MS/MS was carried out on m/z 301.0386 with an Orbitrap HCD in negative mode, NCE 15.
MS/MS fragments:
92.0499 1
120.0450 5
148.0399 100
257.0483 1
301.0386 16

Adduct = [M-H]-
Formula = C15H11ClN2O3
Precursor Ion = C15H10ClN2O3-
Class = Organoheterocyclic compounds / Benzoxazoles
Smiles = O=C(Cn1c(=O)oc2ccccc21)Nc1ccc(Cl)cc1
